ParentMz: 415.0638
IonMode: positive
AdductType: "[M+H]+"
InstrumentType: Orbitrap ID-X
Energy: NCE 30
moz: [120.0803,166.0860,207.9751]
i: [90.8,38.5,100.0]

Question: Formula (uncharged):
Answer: C20H19BrN2O3
Question: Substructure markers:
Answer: 120.0803 = phenylalanine immonium
Question: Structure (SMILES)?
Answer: O=C(CCn1ccc2cc(Br)ccc21)NC(Cc1ccccc1)C(=O)O
